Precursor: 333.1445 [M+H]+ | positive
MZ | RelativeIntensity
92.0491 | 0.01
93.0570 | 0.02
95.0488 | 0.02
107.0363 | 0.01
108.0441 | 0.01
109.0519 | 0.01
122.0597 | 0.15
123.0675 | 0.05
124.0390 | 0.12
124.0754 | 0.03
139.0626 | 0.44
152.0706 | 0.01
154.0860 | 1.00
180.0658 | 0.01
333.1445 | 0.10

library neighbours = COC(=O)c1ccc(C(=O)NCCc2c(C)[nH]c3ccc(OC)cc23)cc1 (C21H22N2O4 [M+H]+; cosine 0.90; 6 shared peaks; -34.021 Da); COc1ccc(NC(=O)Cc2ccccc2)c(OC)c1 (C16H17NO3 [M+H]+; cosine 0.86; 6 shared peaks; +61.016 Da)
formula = C17H20N2O5
fragments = 154.0860 C8H12NO2+; 139.0626 C7H9NO2+; 123.0675 C7H9NO+; 122.0597 C7H8NO+
rdbe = 9
class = Benzene and substituted derivatives
smiles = COc1ccc(NC(=O)Nc2ccc(OC)cc2OC)c(OC)c1
name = 1,3-bis(2,4-dimethoxyphenyl)urea
instrument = Orbitrap ID-X
collision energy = stepped or merged NCE 15/20/60
